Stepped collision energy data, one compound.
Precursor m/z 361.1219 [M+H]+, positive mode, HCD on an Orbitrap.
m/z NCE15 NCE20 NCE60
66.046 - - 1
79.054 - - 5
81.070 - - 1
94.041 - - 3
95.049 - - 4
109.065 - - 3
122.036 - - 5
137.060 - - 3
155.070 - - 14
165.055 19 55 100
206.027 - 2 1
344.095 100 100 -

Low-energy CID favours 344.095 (C18H18NO4S+), whereas high-energy CID favours 165.055 (C9H9O3+).
Fragments: 344.095 C18H18NO4S+; 165.055 C9H9O3+
Formula: C18H20N2O4S
Class: Benzenoids > Benzene and substituted derivatives > Methoxybenzenes
Smiles: COc1ccc(C(=O)Nc2sc3c(c2C(N)=O)CCCC3)cc1OC
